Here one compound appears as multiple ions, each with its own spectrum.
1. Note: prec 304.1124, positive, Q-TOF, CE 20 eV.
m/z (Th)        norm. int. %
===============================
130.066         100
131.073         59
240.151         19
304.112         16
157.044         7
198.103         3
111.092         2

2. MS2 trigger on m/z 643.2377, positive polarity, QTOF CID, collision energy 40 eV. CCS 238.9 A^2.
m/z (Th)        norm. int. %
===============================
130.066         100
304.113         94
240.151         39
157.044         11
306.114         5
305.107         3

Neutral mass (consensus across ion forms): 321.1157 from 304.1124 as [M+H-H2O]+, 321.1152 from 643.2377 as [2M+H]+
Formula: C15H19N3O3S
Fragments: from the [M+H-H2O]+ precursor, 157.044 C6H9N2OS+; 131.073 C9H9N+; 130.066 C9H8N+
Smiles: CC(C)n1cnc(S(=O)(=O)Nc2ccccc2C=CCO)c1
